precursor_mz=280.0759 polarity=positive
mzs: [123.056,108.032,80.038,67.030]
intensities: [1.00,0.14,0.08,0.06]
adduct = [M+H]+
neutral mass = 279.0678
candidate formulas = C12H13N3O3S (+3.1 ppm), C9H17ClF3NOS (+5.3 ppm), C6H16Cl2FN5O2 (+7.6 ppm), C7H13F4N3O2S (+7.8 ppm), C12H16ClF2NS (+9.4 ppm); 40 CHNOPSFCl formulas within 10 ppm
formula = C12H13N3O3S
precursor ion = C12H14N3O3S+
smiles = CCc1cc(C(=O)Nc2cc(C(=O)OC)cs2)[nH]n1
instrument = Bruker timsTOF Pro 2
collision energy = 60 eV
ccs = 167.4
